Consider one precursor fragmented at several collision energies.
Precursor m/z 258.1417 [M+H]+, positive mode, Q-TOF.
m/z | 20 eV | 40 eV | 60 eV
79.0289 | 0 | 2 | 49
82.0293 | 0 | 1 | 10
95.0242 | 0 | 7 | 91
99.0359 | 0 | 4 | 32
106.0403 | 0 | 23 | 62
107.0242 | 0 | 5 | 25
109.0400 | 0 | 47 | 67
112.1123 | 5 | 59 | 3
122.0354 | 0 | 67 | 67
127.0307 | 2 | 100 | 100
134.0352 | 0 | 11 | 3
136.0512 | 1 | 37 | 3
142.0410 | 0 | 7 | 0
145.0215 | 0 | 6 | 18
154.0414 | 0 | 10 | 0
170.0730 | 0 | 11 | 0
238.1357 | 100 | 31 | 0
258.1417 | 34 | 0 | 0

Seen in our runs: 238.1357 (C12H17FN3O+) tops the low-energy scan, 127.0307 (C5H4FN2O+) tops the high-energy scan.
FRAGMENTS: 238.1357 C12H17FN3O+, 170.0730 C7H9FN3O+, 145.0215 C5H3F2N2O+, 136.0512 C6H6N3O+, 134.0352 C6H4N3O+, 127.0307 C5H4FN2O+, 122.0354 C5H4N3O+, 112.1123 C7H14N+
FORMULA: C12H17F2N3O
SMILES: O=C(c1c[nH]nc1C(F)F)N1CCCCCCC1
